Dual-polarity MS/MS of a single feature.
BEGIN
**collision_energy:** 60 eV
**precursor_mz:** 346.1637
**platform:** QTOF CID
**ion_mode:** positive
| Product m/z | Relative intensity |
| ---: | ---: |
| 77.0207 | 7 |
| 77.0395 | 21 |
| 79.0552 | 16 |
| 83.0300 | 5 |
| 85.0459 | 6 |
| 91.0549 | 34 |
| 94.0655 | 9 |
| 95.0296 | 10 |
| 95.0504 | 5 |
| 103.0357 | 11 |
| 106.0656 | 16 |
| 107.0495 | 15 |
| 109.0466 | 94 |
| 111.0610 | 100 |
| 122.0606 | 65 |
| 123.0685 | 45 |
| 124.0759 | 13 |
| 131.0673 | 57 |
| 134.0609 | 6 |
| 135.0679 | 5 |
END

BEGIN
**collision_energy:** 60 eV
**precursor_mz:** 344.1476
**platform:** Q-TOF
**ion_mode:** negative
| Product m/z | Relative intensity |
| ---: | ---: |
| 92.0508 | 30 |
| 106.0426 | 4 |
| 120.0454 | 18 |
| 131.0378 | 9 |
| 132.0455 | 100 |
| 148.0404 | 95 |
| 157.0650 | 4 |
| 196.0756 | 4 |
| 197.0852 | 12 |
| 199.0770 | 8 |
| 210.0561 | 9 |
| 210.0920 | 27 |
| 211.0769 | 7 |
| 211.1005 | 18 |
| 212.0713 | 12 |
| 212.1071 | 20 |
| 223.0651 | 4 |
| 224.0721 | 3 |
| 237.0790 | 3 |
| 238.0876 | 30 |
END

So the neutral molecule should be 345.1564 from 346.1637 as [M+H]+, 345.1549 from 344.1476 as [M-H]-.
- Neutral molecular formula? C17H22F3NO3
- Give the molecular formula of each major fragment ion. from the [M-H]- precursor, 212.1071 C14H14NO-; 210.0920 C14H12NO-; 148.0404 C8H6NO2-; 132.0455 C8H6NO-; 92.0508 C6H6N-
- Predicted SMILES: Cc1cc(NC(=O)C2CCCCC2C(F)(F)F)ccc1OCCO
